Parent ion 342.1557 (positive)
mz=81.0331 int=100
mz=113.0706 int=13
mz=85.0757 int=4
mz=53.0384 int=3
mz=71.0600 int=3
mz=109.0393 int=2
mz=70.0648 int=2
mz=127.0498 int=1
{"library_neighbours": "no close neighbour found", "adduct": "[M+H]+", "formula": "C17H19N5O3", "groups": "amide, tertiary amine, piperazine, furan, pyrazole", "smiles": "Cn1ccc(-c2cc(C(=O)N3CCN(Cc4ccco4)CC3)no2)n1", "name": "1-[(furan-2-yl)methyl]-4-[5-(1-methyl-1H-pyrazol-3-yl)-1,2-oxazole-3-carbonyl]piperazine", "instrument": "Orbitrap ID-X", "collision_energy": "NCE 30%"}
